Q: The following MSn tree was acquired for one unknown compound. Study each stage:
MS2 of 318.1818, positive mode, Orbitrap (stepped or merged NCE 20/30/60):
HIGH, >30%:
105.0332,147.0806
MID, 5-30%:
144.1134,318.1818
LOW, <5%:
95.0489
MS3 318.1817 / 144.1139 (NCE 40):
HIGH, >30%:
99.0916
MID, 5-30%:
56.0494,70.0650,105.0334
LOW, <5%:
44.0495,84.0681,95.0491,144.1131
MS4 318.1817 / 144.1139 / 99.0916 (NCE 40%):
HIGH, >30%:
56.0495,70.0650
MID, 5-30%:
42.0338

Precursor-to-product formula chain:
C17H24N3O3+, minus C11H10O2 gives C6H14N3O+, minus CH3NO gives C5H11N2+
1. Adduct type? [M+H]+
2. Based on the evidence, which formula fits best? C17H23N3O3
3. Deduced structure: NC(=O)CN1CCN(C(=O)C2(c3ccccc3)CCCO2)CC1
4. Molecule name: 2-[4-(2-phenyloxolane-2-carbonyl)piperazin-1-yl]acetamide
